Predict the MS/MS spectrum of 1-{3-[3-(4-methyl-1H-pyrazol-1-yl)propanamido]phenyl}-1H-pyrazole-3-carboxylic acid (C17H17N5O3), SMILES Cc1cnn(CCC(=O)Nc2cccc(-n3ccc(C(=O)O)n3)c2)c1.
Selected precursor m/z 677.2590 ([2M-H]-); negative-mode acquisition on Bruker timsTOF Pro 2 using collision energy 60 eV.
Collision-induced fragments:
81.045 235 C4H5N2-
158.072 50 C9H8N3-
170.073 52 C10H8N3-
194.073 30 C12H8N3-
212.083 487 C12H10N3O-
294.136 999 C16H16N5O-
Collision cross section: 270.8
